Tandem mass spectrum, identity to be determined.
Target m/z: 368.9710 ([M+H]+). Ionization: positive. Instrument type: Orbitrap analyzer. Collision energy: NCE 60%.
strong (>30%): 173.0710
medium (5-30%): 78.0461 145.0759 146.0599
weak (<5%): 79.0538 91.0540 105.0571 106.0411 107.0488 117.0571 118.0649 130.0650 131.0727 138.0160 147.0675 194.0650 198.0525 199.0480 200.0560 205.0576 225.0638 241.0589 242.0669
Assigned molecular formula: C11H8F3IN2O. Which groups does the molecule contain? benzene ring, pyrazole, trifluoromethyl. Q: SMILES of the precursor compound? Cc1cc(I)ccc1-n1[nH]c(C(F)(F)F)cc1=O.
